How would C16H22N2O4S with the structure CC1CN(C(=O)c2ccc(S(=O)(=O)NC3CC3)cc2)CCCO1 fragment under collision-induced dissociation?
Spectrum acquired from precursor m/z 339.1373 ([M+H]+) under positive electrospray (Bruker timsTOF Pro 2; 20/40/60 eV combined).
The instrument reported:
224.039;100 "C10H10NO3S+"
339.138;97 "C16H23N2O4S+"
104.027;49 "C7H4O+"
160.076;22 "C10H10NO+"
115.055;10
117.058;9 "C8H7N+"
121.029;9
219.126;8 "C13H17NO2+"
145.053;6 "C9H7NO+"
282.081;6 "C13H16NO4S+"
76.032;5 "C6H4+"
98.097;4 "C6H12N+"
132.082;3 "C9H10N+"
131.073;2 "C9H9N+"
93.035;2 "C6H5O+"
Ion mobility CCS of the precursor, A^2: 184.1
